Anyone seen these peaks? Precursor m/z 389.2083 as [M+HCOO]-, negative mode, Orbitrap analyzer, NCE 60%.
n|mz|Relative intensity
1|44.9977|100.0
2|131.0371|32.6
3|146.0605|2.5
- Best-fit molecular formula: C20H28N2O3
- Moieties: alcohol, tertiary amine, benzene ring, indole, piperidine
- Output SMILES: OC(COc1ccc2cc[nH]c2c1)CN1CCC2(CCOCC2)CC1
